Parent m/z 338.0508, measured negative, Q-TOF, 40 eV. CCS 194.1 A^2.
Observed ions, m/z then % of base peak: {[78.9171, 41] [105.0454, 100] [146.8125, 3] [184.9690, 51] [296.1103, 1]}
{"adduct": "[M-H]-", "formula": "C14H18BrN3O2", "precursor_ion": "C14H17BrN3O2-", "fragments": "105.0454 C6H5N2-, 78.9171 Br-", "smiles": "Cc1nccc(NC(=O)NC2CCOC2C2CC2)c1Br"}
